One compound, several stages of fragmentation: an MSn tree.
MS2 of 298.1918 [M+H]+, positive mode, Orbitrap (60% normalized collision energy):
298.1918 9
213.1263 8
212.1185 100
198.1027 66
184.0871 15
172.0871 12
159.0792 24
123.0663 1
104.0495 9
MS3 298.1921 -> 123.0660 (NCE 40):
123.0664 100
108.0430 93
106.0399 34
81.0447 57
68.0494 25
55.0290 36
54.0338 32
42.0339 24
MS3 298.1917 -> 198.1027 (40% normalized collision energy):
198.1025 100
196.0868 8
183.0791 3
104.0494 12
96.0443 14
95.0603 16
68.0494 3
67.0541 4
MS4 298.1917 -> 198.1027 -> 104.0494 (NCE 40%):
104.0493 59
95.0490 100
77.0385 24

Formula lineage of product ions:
C18H24N3O+ -(C6H12O)-> C12H12N3+
Which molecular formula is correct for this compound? C18H23N3O. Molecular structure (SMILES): c1ccc(-c2nnc3n2CCCCC3C2CCOCC2)cc1.
